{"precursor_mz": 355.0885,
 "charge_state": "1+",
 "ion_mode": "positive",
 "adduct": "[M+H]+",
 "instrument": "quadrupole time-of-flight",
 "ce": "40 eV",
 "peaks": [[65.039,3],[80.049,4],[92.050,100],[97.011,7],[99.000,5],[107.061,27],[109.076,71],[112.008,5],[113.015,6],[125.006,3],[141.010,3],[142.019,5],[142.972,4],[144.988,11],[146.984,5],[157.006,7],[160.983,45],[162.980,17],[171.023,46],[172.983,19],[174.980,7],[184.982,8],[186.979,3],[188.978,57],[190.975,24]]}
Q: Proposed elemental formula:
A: C16H19ClN2O3S
Q: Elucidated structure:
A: CCCOc1cc(C)c(Cl)cc1S(=O)(=O)NCc1ccccn1
